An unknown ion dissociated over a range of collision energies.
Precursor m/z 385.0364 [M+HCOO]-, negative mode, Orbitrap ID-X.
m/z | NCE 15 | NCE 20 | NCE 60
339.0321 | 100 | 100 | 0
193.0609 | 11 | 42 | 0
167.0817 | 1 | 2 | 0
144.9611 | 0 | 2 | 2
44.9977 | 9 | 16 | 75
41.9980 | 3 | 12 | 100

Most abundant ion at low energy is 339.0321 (C15H13Cl2N2O3-); at high energy it is 41.9980 (CNO-).
- Chemical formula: C15H14Cl2N2O3
- Propose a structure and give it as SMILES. c1(C(=O)NCCCNC(=O)c2cc(Cl)ccc2Cl)ccco1
